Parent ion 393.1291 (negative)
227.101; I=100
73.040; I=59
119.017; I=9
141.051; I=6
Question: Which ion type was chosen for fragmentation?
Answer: [M+HCOO]-
Question: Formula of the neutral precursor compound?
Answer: C15H22F2N2O3S
Question: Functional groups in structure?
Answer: sulfone, urea, benzene ring, aryl fluoride
Question: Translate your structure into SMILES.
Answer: CC(CNC(=O)N(C)C(C)CS(C)(=O)=O)c1ccc(F)c(F)c1
Question: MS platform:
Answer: Bruker timsTOF Pro 2
Question: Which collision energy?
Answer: stepped 20/40/60 eV
Question: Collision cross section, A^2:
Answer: 186.2
